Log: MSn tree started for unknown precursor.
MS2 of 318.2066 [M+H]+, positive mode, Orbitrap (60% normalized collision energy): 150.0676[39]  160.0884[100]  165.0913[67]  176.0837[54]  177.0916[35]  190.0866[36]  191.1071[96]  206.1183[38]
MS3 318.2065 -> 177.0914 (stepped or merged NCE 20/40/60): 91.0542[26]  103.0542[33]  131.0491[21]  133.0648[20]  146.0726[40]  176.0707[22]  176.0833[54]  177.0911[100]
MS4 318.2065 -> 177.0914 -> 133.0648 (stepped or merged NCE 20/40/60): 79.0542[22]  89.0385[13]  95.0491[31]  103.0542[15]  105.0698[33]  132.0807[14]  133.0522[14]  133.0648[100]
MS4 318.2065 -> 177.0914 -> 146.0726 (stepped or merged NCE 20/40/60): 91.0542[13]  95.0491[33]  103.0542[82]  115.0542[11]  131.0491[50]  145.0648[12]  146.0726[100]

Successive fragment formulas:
C19H28NO3+ -(C8H15NO)-> C11H13O2+ -(C2H4O)-> C9H9O+
C19H28NO3+ -(C8H15NO)-> C11H13O2+ -(CH3O)-> C10H10O+
- Formula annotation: C19H27NO3
- Ontology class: Organoheterocyclic compounds / Tetrahydroisoquinolines
- Give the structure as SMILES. C(C(C)C)C1CN2CCc3cc(OC)c(OC)cc3C2CC1=O
